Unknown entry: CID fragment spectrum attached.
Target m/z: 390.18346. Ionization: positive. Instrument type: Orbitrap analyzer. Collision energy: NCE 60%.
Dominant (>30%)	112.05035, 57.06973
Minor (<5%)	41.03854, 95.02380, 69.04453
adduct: [M+H]+
diagnostic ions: 57.06973 = butyl cation
formula: C17H25F2N3O5
smiles: CCCC(CCC)C(=O)Nc1ccn(C2OC(CO)C(O)C2(F)F)c(=O)n1
